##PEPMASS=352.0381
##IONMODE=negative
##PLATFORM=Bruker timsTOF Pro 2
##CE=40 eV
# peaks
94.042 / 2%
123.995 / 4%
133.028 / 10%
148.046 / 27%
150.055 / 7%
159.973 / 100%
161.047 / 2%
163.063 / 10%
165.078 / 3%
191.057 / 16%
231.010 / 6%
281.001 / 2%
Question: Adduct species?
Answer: [M-H]-
Question: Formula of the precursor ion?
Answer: C14H12Cl2N5O2-
Question: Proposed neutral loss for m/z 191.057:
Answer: C6H5Cl2N
Question: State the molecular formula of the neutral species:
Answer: C14H13Cl2N5O2
Question: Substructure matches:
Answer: amide, aniline nitrogen, benzene ring, aryl chloride
Question: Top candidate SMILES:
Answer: CN(CC(=O)Nc1ccc(Cl)c(Cl)c1)C(=O)c1nccnc1N
Question: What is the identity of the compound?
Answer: 2-[1-(3-aminopyrazin-2-yl)-N-methylformamido]-N-(3,4-dichlorophenyl)acetamide
